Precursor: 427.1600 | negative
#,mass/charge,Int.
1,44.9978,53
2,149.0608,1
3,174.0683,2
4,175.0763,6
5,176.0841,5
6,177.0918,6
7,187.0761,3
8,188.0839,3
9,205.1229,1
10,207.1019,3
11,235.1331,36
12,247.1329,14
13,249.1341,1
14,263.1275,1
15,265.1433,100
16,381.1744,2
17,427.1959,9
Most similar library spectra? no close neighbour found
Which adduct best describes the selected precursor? [M+HCOO]-
Neutral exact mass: 382.1628
Write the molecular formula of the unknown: C19H26O8
Ring/double-bond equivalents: 7
Structural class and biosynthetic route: Terpenoids; Sesquiterpenoids; Trichothecane sesquiterpenoids
Resolved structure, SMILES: CC(=O)OCC12CC(OC(C)=O)C(C)=CC1OC1C(O)C(O)C2(C)C12CO2
Taxonomic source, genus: Magnolia
Which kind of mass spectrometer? Orbitrap ID-X, MSn scans merged into one pseudo-MS2
Collision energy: merged NCE 20/30/40/60
